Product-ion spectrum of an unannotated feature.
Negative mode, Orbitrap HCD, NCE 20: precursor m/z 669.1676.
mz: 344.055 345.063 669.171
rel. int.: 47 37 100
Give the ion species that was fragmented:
[M-H]-
Identify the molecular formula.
C29H34O18
Biosynthetic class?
Shikimates and Phenylpropanoids > Flavonoids > Flavonols
Exam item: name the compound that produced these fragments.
Limocitrin 3-O-sophoroside
SMILES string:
COc1cc(-c2oc3c(OC)c(O)cc(O)c3c(=O)c2OC2OC(CO)C(O)C(O)C2OC2OC(CO)C(O)C(O)C2O)ccc1O
What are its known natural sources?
Paeonia tenuifolia
